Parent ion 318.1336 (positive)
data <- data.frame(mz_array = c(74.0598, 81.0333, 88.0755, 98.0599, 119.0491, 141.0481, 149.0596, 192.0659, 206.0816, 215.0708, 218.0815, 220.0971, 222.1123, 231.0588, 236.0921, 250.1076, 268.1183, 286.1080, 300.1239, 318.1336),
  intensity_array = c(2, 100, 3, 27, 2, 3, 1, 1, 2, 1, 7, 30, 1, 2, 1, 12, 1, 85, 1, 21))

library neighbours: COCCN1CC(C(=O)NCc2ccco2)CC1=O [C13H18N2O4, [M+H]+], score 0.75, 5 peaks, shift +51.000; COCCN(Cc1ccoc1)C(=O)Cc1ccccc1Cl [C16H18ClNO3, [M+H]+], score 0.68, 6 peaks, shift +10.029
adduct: [M+H]+
neutral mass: 317.1263
candidate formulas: C17H19NO5 (0.0 ppm), C8H21FN5O5P (-0.3 ppm), C10H19N7O3S (-2.2 ppm), C11H20N5O4P (+3.3 ppm), C14H20FNO6 (-3.6 ppm); 21 CHNOPSFCl formulas within 5 ppm
formula: C17H19NO5
fragments: 286.1080 C16H16NO4+, 220.0971 C12H14NO3+, 81.0333 C5H5O+
smiles: COCCN(Cc1ccoc1)C(=O)C1COc2ccccc2O1
instrument: Orbitrap ID-X
collision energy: NCE 15
